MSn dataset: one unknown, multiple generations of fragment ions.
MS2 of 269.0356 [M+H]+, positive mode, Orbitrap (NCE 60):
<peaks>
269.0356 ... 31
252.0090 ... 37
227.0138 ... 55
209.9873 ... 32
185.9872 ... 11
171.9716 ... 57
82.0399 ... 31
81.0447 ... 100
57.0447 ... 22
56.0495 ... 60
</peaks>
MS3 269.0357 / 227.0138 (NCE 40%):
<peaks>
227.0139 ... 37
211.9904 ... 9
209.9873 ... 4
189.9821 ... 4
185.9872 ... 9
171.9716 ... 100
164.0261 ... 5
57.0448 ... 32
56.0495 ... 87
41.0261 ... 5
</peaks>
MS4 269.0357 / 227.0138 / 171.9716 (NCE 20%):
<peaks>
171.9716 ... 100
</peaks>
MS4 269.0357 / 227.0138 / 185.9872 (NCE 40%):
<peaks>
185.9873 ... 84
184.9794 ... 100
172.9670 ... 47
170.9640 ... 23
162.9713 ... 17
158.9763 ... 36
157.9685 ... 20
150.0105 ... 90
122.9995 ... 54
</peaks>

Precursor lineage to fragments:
C11H11Cl2N4+, minus CH2N2 gives C10H9Cl2N2+, minus C3H5N gives C7H4Cl2N+
C11H11Cl2N4+, minus CH2N2 gives C10H9Cl2N2+, minus C2H3N gives C8H6Cl2N+
formula: C11H10Cl2N4
class: Diazines / Pyrimidines and pyrimidine derivatives
smiles: CNc1cc(-c2cccc(Cl)c2Cl)nc(N)n1
